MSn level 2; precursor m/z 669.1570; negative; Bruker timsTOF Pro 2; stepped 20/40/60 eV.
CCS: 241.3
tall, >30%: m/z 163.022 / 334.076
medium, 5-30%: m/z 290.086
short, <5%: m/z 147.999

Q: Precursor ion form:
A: [2M-H]-
Q: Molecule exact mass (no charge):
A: 335.0827
Q: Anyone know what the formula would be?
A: C16H17NO5S
Q: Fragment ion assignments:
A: 334.076 C16H16NO5S-; 290.086 C15H16NO3S-; 163.022 C9H7OS-
Q: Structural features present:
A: carboxylic acid, amide, methoxy, benzene ring, morpholine, thiophene
Q: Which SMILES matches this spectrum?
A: C1COCC(CC(=O)O)N1C(=O)c1cc2ccc(OC)cc2s1
